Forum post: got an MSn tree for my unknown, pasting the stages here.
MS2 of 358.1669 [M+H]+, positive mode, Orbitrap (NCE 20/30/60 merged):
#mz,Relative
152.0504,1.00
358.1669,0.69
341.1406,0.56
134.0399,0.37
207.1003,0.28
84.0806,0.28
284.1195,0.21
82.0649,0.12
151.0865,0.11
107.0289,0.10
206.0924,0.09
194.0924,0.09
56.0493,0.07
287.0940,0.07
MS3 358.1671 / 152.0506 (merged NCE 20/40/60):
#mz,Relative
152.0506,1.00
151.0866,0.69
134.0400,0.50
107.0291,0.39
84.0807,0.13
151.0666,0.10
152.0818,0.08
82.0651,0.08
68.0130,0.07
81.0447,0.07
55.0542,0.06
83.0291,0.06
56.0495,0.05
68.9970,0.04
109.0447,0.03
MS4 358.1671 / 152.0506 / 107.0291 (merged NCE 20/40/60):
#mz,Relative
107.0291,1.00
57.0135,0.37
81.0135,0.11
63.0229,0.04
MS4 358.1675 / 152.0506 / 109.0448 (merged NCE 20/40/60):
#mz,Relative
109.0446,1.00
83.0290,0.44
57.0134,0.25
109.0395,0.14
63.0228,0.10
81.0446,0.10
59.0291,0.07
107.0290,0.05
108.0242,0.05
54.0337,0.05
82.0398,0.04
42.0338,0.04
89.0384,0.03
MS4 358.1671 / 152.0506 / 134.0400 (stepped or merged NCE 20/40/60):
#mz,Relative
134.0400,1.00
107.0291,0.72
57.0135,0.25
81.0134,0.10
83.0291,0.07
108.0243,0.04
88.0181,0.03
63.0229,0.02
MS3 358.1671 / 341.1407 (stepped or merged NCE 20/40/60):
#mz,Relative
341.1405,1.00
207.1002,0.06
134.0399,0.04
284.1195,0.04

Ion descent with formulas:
C18H21FN5O2+, minus H3N gives C18H18FN4O2+
- Identify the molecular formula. C18H20FN5O2
- Inferred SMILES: Cn1c(=O)cc(N2CCCC(N)C2)n(Cc2cc(F)ccc2C#N)c1=O
- Identify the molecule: Trelagliptin
